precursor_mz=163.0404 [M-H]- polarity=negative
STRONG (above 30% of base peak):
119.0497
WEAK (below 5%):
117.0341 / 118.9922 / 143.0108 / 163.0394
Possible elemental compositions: C9H8O3 (+2.0 ppm), C7H10F2S (+3.3 ppm), C6H9FO4 (-4.9 ppm). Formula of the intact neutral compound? C9H8O3. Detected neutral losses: CO2 (carbon dioxide) to 119.0497. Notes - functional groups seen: carboxylic acid, benzene ring. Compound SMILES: O=C(O)C1Cc2ccccc2O1. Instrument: Orbitrap ID-X. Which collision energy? 30% (normalized).
